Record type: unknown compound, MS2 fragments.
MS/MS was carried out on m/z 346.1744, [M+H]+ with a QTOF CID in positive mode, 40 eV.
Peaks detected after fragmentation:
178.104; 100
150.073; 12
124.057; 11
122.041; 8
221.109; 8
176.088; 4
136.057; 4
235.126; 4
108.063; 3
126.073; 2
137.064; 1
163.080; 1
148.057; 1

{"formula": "C16H22F3N3O2", "smiles": "O=C(NC1CCCN(c2ccccc2F)C1)N(CCO)CC(F)F", "name": "3-(2,2-difluoroethyl)-1-[1-(2-fluorophenyl)piperidin-3-yl]-3-(2-hydroxyethyl)urea"}
